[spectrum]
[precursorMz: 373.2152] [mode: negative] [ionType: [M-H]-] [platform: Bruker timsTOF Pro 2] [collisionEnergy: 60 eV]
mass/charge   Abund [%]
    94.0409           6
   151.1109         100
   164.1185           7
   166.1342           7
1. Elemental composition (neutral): C19H27FN6O
2. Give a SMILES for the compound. CC(C)CCc1cc(NC(=O)NC2CCN(c3ncccc3F)C2)n(C)n1
3. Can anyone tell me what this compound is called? 1-[1-(3-fluoropyridin-2-yl)pyrrolidin-3-yl]-3-[1-methyl-3-(3-methylbutyl)-1H-pyrazol-5-yl]urea
